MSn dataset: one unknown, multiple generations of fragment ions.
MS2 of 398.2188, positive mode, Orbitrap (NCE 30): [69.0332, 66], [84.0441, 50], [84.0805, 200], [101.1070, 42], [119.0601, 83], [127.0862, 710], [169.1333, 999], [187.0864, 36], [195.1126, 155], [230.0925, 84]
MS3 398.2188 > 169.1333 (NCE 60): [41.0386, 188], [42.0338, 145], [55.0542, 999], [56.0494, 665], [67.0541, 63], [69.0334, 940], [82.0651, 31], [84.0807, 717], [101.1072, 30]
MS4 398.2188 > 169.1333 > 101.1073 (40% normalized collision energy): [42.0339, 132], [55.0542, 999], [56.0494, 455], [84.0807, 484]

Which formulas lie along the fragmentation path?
C21H28N5O3+ -(C12H11N3O2)-> C9H17N2O+ -(C4H4O)-> C5H13N2+
{"adduct": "[M+H]+", "formula": "C21H27N5O3", "smiles": "CC(CNC(=O)N1CCC(NC(=O)C2CC2)CC1)c1nc(-c2ccccc2)no1"}
